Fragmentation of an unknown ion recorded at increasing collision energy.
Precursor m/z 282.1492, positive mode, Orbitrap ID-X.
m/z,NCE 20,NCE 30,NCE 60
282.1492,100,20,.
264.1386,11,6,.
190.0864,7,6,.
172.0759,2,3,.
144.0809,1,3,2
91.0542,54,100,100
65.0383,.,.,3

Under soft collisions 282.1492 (C18H20NO2+) leads; under hard collisions 91.0542 (C7H7+) leads.
ADDUCT: [M+H]+
FORMULA: C18H19NO2
SMILES: O=C(O)C1CN(Cc2ccccc2)CC1c1ccccc1
